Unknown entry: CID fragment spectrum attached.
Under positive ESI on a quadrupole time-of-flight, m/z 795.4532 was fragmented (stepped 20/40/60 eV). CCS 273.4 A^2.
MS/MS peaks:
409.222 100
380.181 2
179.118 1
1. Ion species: [2M+Na]+
2. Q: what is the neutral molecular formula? C21H30N4O3
3. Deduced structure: N(CCc1c[nH]c2cccc(OCC)c12)C(=O)N1CCCC(CNC(C)=O)C1
